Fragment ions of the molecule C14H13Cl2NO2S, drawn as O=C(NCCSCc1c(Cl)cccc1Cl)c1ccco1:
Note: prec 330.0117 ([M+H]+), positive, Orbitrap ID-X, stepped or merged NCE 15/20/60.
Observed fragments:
intense, >30%: [158.976 218.980 138.055]
moderate, 5-30%: [95.012 330.012]
